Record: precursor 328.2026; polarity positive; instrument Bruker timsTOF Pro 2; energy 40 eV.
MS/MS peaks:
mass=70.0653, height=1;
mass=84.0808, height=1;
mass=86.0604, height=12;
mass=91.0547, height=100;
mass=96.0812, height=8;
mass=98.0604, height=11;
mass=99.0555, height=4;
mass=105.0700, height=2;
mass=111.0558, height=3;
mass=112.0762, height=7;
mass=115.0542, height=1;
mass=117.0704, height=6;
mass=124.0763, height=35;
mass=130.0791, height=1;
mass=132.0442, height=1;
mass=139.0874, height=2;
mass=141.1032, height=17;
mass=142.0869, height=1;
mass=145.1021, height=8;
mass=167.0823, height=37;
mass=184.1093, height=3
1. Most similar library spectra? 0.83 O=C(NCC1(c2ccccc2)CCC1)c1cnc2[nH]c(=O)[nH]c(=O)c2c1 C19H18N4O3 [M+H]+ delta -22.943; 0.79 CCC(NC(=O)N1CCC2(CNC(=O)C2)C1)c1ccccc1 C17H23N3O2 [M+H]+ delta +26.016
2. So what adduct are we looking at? [M+H]+
3. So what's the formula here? C19H25N3O2
4. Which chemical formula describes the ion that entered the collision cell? C19H26N3O2+
5. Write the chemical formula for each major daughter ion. 167.0823 C8H11N2O2+, 145.1021 C11H13+, 141.1032 C7H13N2O+, 124.0763 C7H10NO+, 98.0604 C5H8NO+, 96.0812 C6H10N+, 91.0547 C7H7+, 86.0604 C4H8NO+
6. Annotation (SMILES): O=C(NC(CC1CC1)c1ccccc1)N1CC(N2CCCC2=O)C1
